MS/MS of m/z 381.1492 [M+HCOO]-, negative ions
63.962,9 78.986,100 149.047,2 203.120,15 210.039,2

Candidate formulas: C17H24N2O3S (+0.7 ppm), C17H21F5O (-0.8 ppm), C12H24F4N2O2S (+4.6 ppm), C11H24ClF3N4O2 (-8.9 ppm), C13H25F4O3P (+9.7 ppm); 50 CHNOPSFCl formulas within 10 ppm. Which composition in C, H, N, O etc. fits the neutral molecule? C17H24N2O3S. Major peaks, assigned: 203.120 C12H15N2O-, 78.986 CH3O2S-, 63.962 O2S-. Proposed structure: CC1CCC(NC(=O)N2CCC(S(C)(=O)=O)C2)c2ccccc21. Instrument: Bruker timsTOF Pro 2. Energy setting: 40 eV. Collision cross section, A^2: 190.8.
